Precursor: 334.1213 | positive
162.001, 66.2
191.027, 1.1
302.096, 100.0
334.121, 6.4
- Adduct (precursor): [M+H]+
- So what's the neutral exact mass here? 333.1147
- Formula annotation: C16H19N3O3S
- Rings/DBs: 9
- Resolved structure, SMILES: COC(=O)N1CCC(CNC(=O)c2ccc3ncsc3c2)CC1
- Instrument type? Orbitrap ID-X
- Energy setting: NCE 20
